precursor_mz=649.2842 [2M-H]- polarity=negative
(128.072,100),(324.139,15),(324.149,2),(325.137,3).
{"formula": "C15H23N3O3S", "smiles": "CC(C)(C)c1csc(CNC(=O)N2CCC(C(=O)O)CC2)n1", "instrument": "Bruker timsTOF Pro 2", "collision_energy": "40 eV", "ccs": "256.9"}
